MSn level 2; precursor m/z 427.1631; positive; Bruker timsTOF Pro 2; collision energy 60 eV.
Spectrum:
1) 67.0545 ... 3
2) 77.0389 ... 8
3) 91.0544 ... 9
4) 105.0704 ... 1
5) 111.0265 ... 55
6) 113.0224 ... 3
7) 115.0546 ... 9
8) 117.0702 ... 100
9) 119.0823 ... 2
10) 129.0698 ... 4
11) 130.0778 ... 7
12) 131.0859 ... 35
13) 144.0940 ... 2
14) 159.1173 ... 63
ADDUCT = [M+H]+
NEUTRAL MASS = 426.1548
PRECURSOR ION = C22H27N4OS2+
FRAGMENTS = 159.1173 C12H15+; 131.0859 C10H11+; 130.0778 C10H10+; 117.0702 C9H9+; 115.0546 C9H7+; 111.0265 C6H7S+; 91.0544 C7H7+; 77.0389 C6H5+
DIAGNOSTIC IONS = 91.0544 = benzyl/tropylium, 77.0389 = phenyl
FORMULA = C22H26N4OS2
RDBE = 12
GROUPS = amide, thioether, benzene ring, thiophene
SMILES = CC(NC(=O)CSc1nncn1CCc1cccs1)c1ccc2c(c1)CCCC2
